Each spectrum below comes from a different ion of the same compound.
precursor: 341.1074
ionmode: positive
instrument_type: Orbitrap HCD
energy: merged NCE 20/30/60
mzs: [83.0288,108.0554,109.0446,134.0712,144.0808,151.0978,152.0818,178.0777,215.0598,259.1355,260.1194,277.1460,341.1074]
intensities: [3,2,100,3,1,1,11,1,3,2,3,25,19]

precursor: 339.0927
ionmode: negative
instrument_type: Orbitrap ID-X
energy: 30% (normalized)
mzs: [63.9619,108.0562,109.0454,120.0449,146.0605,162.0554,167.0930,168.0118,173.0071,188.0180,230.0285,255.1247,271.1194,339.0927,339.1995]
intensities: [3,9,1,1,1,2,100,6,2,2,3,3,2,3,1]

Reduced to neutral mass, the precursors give 340.1001 from 341.1074 as [M+H]+; 340.1000 from 339.0927 as [M-H]-.
Formula: C14H17FN4O3S
Fragments: from the [M+H]+ precursor, 215.0598 C7H11N4O2S+, 152.0818 C7H10N3O+, 134.0712 C7H8N3+, 109.0446 C7H6F+
Name: 1-(2-fluorophenyl)-N-{[(2R,5S)-5-(1H-1,2,4-triazol-5-yl)oxolan-2-yl]methyl}methanesulfonamide
Smiles: n1cnc(C2CCC(CNS(=O)(=O)Cc3ccccc3F)O2)[nH]1
